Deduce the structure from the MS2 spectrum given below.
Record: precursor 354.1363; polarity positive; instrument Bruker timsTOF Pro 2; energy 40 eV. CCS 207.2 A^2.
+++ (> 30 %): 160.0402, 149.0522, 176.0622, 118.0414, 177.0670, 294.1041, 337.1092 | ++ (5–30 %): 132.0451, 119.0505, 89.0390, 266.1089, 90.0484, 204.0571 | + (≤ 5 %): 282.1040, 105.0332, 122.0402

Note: [M+H]+ assumed; M = 354.1363 - 1.0073 = 353.1290 Da.
How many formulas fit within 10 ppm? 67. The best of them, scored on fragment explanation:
C9H18F2N9O2P +0.3 ppm, 100%
C18H16FN5O2 +0.6 ppm, 100%
C19H20N3O2P -0.8 ppm, 97%
C15H17F2N5O3 -2.6 ppm, 100%
C16H21FN3O3P -4.1 ppm, 97%
The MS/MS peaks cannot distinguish C18H16FN5O2 from C15H17F2N5O3. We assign C18H16FN5O2 (+0.6 ppm error, RDBE 13).
Diagnostic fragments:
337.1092 C18H14FN4O2+, loss of ammonia (H3N)
294.1041 C17H13FN3O+, loss of CH4N2O
177.0670 C9H9N2O2+, loss of C9H8FN3
176.0622 C9H7FN3+, loss of C9H10N2O2
160.0402 C9H6NO2+, loss of C9H11FN4
Final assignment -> 4-[(carbamoylamino)methyl]-N-[3-(2-fluorophenyl)-1H-pyrazol-4-yl]benzamide, C18H16FN5O2, c1[nH]nc(-c2ccccc2F)c1NC(=O)c1ccc(CNC(N)=O)cc1
